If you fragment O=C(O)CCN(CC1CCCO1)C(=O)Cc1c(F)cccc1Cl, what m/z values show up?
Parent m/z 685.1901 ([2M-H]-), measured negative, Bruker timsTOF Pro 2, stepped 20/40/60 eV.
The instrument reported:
[[168.9842,5];[172.0987,100];[250.0649,6];[342.0915,55]]
